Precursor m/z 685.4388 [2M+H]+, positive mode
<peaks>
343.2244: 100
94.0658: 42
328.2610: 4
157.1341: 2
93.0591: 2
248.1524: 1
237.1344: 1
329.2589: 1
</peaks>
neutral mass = 342.2168
formula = C18H26N6O
precursor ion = C36H53N12O2+
smiles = CNC(=O)c1nc(C)c(C)c(N2CCC(NCc3ccn(C)c3)C2)n1
instrument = Bruker timsTOF Pro 2
collision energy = 20/40/60 eV combined
ccs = 257.1
